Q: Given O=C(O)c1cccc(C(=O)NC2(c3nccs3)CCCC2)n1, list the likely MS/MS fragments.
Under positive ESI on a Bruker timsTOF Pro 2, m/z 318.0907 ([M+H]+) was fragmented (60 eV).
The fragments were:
Tall [over 30%] | 86.006 [C3H4NS+]	152.053 [C8H10NS+]
Medium [5 to 30%] | 67.055 [C5H7+]	94.029 [C5H4NO+]	98.006 [C4H4NS+]	118.066	122.024 [C6H4NO2+]	123.014 [C6H5NS+]	124.022 [C6H6NS+]	136.022 [C7H6NS+]	137.030 [C7H7NS+]	150.038 [C8H8NS+]
